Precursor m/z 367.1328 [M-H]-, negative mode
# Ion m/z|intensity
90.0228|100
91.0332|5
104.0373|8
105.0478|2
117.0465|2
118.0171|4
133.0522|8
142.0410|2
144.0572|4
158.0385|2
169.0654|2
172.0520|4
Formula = C18H17FN6O2
Precursor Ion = C18H16FN6O2-
Smiles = Cn1nnc2cc(C(=O)NC3CCN(Cc4ccc(F)cc4)C3=O)cnc21
Name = N-{1-[(4-fluorophenyl)methyl]-2-oxopyrrolidin-3-yl}-3-methyl-3H-[1,2,3]triazolo[4,5-b]pyridine-6-carboxamide
Instrument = Bruker timsTOF Pro 2
Collision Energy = 60 eV
Ccs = 190.8
